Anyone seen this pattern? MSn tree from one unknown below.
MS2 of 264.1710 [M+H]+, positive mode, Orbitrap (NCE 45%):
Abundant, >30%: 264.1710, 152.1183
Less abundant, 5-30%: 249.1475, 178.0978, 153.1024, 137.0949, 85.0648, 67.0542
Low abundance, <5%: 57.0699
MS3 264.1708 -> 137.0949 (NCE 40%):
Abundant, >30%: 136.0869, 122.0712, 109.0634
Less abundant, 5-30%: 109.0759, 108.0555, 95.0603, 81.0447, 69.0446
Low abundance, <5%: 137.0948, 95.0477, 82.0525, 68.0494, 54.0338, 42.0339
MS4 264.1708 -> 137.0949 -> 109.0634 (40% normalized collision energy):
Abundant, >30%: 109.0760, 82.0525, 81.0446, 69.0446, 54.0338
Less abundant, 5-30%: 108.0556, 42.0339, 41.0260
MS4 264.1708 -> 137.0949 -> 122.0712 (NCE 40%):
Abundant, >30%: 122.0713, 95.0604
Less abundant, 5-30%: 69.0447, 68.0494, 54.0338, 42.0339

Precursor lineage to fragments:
C14H22N3O2+ -(C7H11O2)-> C7H11N3+ -(C2H4)-> C5H7N3+
C14H22N3O2+ -(C7H11O2)-> C7H11N3+ -(CH3)-> C6H8N3+
FORMULA: C14H21N3O2
SMILES: CC(C)(C)c1ncc(NC(=O)C2CCOCC2)cn1
